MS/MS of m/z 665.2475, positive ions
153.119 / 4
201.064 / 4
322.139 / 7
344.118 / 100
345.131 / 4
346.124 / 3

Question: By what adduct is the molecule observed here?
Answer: [2M+Na]+
Question: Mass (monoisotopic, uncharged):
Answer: 321.1289
Question: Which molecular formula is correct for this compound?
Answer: C16H17F2N3O2
Question: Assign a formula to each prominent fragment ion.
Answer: 344.118 C16H17F2N3NaO2+, 201.064 C9H10N2NaO2+
Question: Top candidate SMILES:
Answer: Cn1ccnc1C1OCCC1C(=O)NCc1ccc(F)c(F)c1
Question: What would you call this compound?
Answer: (2R,3R)-N-[(3,4-difluorophenyl)methyl]-2-(1-methyl-1H-imidazol-2-yl)oxolane-3-carboxamide
Question: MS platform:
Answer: Bruker timsTOF Pro 2
Question: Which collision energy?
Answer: stepped 20/40/60 eV
Question: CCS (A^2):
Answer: 240.1
